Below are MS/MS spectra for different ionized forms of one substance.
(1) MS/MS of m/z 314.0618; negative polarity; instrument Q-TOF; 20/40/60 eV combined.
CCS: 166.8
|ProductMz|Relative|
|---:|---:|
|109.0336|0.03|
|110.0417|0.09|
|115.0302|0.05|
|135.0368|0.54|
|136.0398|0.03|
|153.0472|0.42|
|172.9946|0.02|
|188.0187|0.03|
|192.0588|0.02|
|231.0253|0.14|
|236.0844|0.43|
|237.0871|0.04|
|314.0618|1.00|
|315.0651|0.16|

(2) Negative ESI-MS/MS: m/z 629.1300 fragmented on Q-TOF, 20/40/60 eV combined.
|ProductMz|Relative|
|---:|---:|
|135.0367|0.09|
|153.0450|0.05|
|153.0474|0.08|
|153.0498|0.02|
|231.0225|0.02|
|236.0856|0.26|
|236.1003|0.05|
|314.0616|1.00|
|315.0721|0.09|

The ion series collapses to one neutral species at 315.0691 from 314.0618 as [M-H]-; 315.0686 from 629.1300 as [2M-H]-.
- Predicted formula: C12H14FN3O4S
- Assign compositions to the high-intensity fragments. from the [M-H]- precursor, 236.0844 C11H11FN3O2-, 231.0253 C8H8FN2O3S-, 153.0472 C7H6FN2O-, 135.0368 C7H4FN2-, 110.0417 C6H5FN-
- Report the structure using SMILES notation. CS(=O)(=O)Nc1ccc(F)cc1C(=O)NC1CNC(=O)C1
